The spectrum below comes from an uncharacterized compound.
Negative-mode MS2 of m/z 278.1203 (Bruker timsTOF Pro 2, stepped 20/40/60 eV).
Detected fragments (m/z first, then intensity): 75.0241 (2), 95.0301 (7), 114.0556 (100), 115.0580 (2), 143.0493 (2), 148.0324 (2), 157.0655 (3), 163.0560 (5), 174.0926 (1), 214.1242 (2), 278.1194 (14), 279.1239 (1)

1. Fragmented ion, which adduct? [M-H]-
2. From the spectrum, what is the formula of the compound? C15H18FNO3
3. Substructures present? carboxylic acid; amide; benzene ring; aryl fluoride
4. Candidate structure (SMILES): CC(CC(=O)N(CC(=O)O)C1CC1)c1ccccc1F
